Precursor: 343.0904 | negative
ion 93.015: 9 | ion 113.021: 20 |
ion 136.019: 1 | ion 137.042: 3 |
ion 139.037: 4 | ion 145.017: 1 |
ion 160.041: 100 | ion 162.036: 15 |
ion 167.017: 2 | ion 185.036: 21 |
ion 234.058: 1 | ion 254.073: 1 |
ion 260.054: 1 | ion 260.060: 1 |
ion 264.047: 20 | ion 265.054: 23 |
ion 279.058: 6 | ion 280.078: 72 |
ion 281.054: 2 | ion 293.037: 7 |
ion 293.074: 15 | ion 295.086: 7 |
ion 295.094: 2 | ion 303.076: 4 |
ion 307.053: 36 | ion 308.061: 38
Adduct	[M-H]-
Formula	C18H14F2N2O3
Smiles	C1(=O)c2cc(C(=O)NC(C)c3ccc(F)cc3F)ccc2C(=O)N1C
Instrument	Bruker timsTOF Pro 2
Collision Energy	40 eV
Ccs	181.8
